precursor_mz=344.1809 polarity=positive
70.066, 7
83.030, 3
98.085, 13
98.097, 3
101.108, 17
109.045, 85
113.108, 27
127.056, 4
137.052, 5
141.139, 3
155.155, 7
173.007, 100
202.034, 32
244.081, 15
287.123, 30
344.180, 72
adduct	[M+H]+
candidate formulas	C16H23F6N (+0.5 ppm), C16H26FN3O2S (+1.9 ppm), C15H28ClF2NO3 (+3.0 ppm), C19H25N3OS (+5.2 ppm); 42 CHNOPSFCl formulas within 10 ppm
formula	C16H26FN3O2S
precursor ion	C16H27FN3O2S+
diagnostic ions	109.045 = fluorobenzyl
smiles	Cc1cc(F)cc(S(=O)(=O)NCC(C)CN2CCN(C)CC2)c1
name	3-fluoro-5-methyl-N-[2-methyl-3-(4-methylpiperazin-1-yl)propyl]benzene-1-sulfonamide
instrument	Bruker timsTOF Pro 2
collision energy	40 eV
ccs	179.9
